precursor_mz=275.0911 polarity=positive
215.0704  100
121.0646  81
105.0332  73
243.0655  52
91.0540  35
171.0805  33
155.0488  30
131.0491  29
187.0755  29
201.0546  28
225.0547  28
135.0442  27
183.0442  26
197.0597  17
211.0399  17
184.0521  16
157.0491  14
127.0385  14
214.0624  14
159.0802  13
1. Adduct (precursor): [M+H]+
2. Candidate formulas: C13H16F2O2S (-0.3 ppm), C15H14O5 (-1.1 ppm), C10H15ClN4O3 (+2.0 ppm), C8H14N6O3S (-3.6 ppm); 18 CHNOPSFCl formulas within 5 ppm
3. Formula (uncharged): C15H14O5
4. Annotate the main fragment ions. 243.0655 C14H11O4+; 215.0704 C13H11O3+; 121.0646 C8H9O+; 105.0332 C7H5O+; 91.0540 C7H7+
5. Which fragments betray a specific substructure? 91.0540 = benzyl/tropylium
6. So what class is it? Organoheterocyclic compounds > Dihydrofurans > Furanones
7. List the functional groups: lactone, methoxy, benzene ring, epoxide
8. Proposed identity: 4-methoxy-5-[methoxy-[(2R,3S)-3-phenyloxiran-2-yl]methylidene]furan-2-one
9. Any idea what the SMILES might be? COC1=CC(=O)OC1=C(OC)C1OC1c1ccccc1
10. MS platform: Orbitrap ID-X
11. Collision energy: NCE 30
